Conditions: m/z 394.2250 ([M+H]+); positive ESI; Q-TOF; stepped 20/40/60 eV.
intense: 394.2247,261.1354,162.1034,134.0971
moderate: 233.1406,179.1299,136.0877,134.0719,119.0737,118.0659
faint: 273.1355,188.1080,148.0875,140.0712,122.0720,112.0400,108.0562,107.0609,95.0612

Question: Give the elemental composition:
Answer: C22H27N5O2
Question: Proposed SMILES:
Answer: C1C(C(=O)N2CCCN(c3cccnn3)CC2)CC(=O)N1c1ccccc1CC
